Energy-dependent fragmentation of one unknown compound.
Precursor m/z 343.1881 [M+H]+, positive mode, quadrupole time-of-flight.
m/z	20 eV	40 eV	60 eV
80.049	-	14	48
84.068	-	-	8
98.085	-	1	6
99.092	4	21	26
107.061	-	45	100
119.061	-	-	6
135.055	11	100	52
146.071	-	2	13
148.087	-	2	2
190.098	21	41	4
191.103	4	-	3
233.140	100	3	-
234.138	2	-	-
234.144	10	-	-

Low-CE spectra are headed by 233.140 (C12H17N4O+); high-CE spectra are headed by 107.061 (C6H7N2+).
Question: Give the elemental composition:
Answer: C17H22N6O2
Question: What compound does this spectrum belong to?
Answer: 2-(3-cyclopropyl-1,2,4-oxadiazol-5-yl)-4-(3-cyclopropyl-1H-pyrazole-4-carbonyl)-1-methylpiperazine
Question: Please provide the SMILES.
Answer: C1C(c2nc(C3CC3)no2)N(C)CCN1C(=O)c1c[nH]nc1C1CC1
